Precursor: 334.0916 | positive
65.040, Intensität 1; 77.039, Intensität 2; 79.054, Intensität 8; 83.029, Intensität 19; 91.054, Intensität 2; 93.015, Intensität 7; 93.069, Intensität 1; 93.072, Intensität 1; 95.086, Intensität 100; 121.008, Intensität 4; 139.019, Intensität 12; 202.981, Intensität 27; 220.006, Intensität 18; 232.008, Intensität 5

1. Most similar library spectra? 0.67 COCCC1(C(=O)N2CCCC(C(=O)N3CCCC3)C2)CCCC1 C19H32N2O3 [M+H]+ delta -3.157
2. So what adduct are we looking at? [M+H]+
3. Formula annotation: C14H17F2NO4S
4. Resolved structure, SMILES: O=C(O)c1ccc(S(=O)(=O)NCC2CCCC(F)C2)c(F)c1
5. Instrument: Bruker timsTOF Pro 2
6. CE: 20/40/60 eV combined
7. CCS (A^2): 244.9
